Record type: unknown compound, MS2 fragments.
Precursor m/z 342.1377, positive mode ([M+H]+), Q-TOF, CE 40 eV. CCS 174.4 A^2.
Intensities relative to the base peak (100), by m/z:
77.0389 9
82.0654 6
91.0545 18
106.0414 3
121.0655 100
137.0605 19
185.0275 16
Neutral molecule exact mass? 341.1297. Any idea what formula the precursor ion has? C16H24NO5S+. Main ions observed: 185.0275 C8H9O3S+; 137.0605 C8H9O2+; 121.0655 C8H9O+; 91.0545 C7H7+; 82.0654 C5H8N+; 77.0389 C6H5+. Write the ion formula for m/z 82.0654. C5H8N+. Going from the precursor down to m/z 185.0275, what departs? C8H15NO2. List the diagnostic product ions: 77.0389 = phenyl. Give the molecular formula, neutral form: C16H23NO5S. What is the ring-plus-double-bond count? 6. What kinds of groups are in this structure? ester; methoxy; sulfonamide; benzene ring; piperidine. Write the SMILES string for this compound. CCOC(=O)C1CCN(S(=O)(=O)c2ccc(C)cc2OC)CC1.
